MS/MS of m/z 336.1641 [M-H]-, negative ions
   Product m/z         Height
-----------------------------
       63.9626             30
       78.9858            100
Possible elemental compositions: C16H21F2N5O (-0.1 ppm), C18H27NO3S (+0.6 ppm), C18H25ClFN3 (-2.2 ppm), C15H28FNO4S (-2.8 ppm); 30 CHNOPSFCl formulas within 10 ppm. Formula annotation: C18H27NO3S. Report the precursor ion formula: C18H26NO3S-. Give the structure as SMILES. C(NC(=O)CS(=O)(=O)C1CCCC1)C(C)(C)c1ccc(C)cc1. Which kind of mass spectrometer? Bruker timsTOF Pro 2. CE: 60 eV. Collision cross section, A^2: 185.2.
